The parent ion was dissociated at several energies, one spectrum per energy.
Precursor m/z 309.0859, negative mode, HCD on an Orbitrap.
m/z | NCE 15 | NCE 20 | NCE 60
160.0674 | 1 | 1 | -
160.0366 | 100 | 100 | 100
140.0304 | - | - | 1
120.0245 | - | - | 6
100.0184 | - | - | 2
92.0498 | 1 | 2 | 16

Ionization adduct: [M-H]-. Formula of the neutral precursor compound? C15H13F3N2O2. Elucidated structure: O=C(Nc1cccc(C(F)(F)F)c1)OCCc1ccccn1.
